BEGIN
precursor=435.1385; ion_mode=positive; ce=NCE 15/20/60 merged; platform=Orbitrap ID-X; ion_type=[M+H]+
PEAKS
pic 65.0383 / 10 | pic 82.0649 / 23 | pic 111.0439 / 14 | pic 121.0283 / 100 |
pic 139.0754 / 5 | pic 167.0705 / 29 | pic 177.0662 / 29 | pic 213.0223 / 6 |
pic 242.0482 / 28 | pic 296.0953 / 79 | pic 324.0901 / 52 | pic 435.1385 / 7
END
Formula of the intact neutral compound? C21H23FN2O5S. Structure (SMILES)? CCOC(=O)c1cccc(S(=O)(=O)N2CCC(C(=O)Nc3ccc(F)cc3)CC2)c1.
